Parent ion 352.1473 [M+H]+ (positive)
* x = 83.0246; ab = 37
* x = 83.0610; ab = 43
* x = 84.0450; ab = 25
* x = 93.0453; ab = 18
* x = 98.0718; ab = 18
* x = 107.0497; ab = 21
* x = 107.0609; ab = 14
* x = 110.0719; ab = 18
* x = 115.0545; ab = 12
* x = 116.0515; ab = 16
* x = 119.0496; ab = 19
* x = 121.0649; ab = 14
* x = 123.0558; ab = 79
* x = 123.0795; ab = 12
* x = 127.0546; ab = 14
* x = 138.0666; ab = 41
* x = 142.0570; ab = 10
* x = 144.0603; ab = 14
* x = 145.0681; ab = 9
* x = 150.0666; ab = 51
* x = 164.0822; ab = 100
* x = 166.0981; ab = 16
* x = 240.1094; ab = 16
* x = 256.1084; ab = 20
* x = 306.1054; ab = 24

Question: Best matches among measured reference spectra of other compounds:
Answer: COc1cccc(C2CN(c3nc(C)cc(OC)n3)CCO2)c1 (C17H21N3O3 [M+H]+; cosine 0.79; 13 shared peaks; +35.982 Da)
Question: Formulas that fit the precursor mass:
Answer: C19H23ClFNO2 (-0.3 ppm), C17H19F2N3O3 (+1.6 ppm), C9H23F2N5O5S (+3.5 ppm), C15H16F3N7 (-5.4 ppm); 66 CHNOPSFCl formulas within 10 ppm
Question: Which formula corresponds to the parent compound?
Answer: C17H19F2N3O3
Question: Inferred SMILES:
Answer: COc1cc(C)nc(N2CCOC(c3ccc(OC(F)F)cc3)C2)n1
Question: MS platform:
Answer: Bruker timsTOF Pro 2
Question: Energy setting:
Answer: 60 eV
Question: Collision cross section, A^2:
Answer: 181.1
